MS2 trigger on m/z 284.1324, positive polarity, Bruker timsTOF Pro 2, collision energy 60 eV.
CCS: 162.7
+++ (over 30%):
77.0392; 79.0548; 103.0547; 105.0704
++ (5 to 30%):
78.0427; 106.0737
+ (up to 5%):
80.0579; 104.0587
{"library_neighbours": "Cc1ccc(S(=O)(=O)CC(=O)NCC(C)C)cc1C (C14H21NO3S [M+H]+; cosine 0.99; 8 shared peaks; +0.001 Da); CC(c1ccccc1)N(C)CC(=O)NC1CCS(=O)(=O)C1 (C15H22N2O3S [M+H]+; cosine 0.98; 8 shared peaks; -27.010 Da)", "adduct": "[M+H]+", "candidate_formulas": "C11H22FNO4S (-0.8 ppm), C14H21NO3S (+3.2 ppm), C13H24Cl2FN (-6.6 ppm), C8H22N5O2PS (+6.9 ppm); 19 CHNOPSFCl formulas within 10 ppm", "formula": "C14H21NO3S", "precursor_ion": "C14H22NO3S+", "fragments": "105.0704 C8H9+, 103.0547 C8H7+, 79.0548 C6H7+, 77.0392 C6H5+", "diagnostic_ions": "77.0392 = phenyl", "rdbe": "5", "smiles": "c1ccccc1CCN(CC)C1CS(=O)(=O)CC1O"}
